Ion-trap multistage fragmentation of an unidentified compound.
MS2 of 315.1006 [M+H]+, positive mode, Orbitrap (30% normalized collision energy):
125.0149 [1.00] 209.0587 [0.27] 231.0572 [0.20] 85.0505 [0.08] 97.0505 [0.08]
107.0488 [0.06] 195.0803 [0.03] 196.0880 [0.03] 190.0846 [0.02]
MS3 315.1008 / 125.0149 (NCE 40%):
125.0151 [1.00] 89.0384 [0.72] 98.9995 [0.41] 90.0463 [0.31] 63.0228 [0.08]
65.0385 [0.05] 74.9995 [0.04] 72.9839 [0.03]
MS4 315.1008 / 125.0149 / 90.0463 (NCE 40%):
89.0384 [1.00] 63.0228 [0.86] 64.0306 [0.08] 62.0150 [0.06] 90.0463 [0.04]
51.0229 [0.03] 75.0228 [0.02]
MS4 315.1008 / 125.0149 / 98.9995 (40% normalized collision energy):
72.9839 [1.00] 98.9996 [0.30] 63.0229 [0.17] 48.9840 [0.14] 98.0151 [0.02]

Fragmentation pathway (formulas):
C16H16ClN4O+, minus C9H10N4O gives C7H6Cl+, minus Cl gives C7H6+
C16H16ClN4O+, minus C9H10N4O gives C7H6Cl+, minus C2H2 gives C5H4Cl+
{"formula": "C16H15ClN4O", "smiles": "Clc1cccc(COc2ccccc2CNc2ncn[nH]2)c1"}
